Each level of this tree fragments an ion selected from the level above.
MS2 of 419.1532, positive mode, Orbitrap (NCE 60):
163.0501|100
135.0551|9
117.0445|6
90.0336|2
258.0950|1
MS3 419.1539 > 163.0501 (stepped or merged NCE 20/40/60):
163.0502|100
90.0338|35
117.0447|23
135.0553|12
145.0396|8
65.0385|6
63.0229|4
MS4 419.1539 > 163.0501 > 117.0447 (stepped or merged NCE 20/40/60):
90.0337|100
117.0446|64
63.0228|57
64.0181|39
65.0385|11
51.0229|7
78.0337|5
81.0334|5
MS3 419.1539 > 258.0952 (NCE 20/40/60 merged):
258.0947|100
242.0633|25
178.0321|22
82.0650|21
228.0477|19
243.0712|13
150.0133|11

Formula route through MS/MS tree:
C23H23N4O2S+ -(C8H7N3O)-> C15H16NOS+
adduct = [M+H]+
formula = C23H22N4O2S
smiles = COc1ccccc1-c1csc(C2CCN(C(=O)c3cn4ccccc4n3)CC2)n1
